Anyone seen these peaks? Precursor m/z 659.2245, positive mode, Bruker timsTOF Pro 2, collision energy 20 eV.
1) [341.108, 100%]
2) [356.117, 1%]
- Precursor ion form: [2M+Na]+
- What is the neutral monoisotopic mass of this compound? 318.1180
- Determine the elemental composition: C17H16F2N2O2
- Which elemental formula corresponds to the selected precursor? C34H32F4N4NaO4+
